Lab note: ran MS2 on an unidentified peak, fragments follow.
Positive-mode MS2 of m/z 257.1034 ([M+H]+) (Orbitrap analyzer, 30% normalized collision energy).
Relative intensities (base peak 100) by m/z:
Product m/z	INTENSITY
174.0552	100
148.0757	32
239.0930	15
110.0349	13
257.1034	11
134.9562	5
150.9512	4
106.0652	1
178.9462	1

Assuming [M+H]+, what neutral mass results? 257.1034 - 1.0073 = 256.0961 Da.
Mass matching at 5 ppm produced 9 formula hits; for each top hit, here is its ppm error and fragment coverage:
C13H12N4O2 +0.4 ppm, 94%
C8H15F3N4S -3.2 ppm, 58%
C10H13FN4O3 -4.1 ppm, 36%
Assigning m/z 148.0757 as C9H10NO+ works for C13H12N4O2; the same peak has no subformula in C8H15F3N4S.
C13H12N4O2 accounts for the largest share of fragment intensity and is selected (+0.4 ppm, RDBE 10).
MS2 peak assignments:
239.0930 C13H11N4O+, loss of water (H2O)
174.0552 C10H8NO2+, loss of C3H5N3
148.0757 C9H10NO+, loss of C4H3N3O
110.0349 C4H4N3O+, loss of C9H9NO
Correct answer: C1Cc2cc(C(=O)Nc3ccn[nH]3)ccc2NC1=O with formula C13H12N4O2
